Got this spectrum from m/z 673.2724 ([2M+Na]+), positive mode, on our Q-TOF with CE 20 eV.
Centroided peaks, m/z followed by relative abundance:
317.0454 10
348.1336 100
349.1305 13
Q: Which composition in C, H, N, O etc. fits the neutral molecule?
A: C18H19N3O3
